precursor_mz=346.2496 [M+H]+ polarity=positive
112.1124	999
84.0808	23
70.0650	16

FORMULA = C20H31N3O2
DIAGNOSTIC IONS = 84.0808 = tetrahydropyridinium (piperidine type)
SMILES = COc1cccc(CC(=O)N2CCN(CC3CCCCN3C)CC2)c1
INSTRUMENT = Bruker timsTOF Pro 2
COLLISION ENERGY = 40 eV
CCS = 175.6
